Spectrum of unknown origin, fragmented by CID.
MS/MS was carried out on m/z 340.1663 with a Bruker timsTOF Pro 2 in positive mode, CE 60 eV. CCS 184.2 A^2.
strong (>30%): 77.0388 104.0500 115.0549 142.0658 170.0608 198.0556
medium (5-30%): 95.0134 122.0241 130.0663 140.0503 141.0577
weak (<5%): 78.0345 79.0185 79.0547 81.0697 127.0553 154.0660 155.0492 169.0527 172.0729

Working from [M+H]+: M = 340.1663 - 1.0073 = 339.1590 Da.
There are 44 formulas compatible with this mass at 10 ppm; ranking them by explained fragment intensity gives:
C19H21N3O3 +2.2 ppm, 100%
C13H22N7O2P +5.2 ppm, 93%
C12H18FN9O2 +6.7 ppm, 93%
C12H21N9OS +0.1 ppm, 92%
The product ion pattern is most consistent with C19H21N3O3 (mass error +2.2 ppm, RDBE 11).
Product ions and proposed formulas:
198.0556 C12H8NO2+, loss of C7H14N2O
170.0608 C11H8NO+, loss of C8H14N2O2
142.0658 C10H8N+, loss of C9H14N2O3
141.0577 C10H7N+, loss of C9H15N2O3
140.0503 C10H6N+, loss of C9H16N2O3
122.0241 C6H4NO2+, loss of C13H18N2O
104.0500 C7H6N+, loss of C12H16N2O3
81.0697 C6H9+, loss of C13H13N3O3
77.0388 C6H5+, loss of C13H17N3O3; phenyl
Pieces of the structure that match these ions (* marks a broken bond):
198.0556 *C(=O)c1ccc(Oc2ccccc2)nc1
170.0608 *c1ccc(Oc2ccccc2)nc1
122.0241 *Oc1ccc(C(*)=O)cn1
77.0388 *c1ccccc1
Annotation: CC1CCC(C(N)=O)CN1C(=O)c1ccc(Oc2ccccc2)nc1, C19H21N3O3
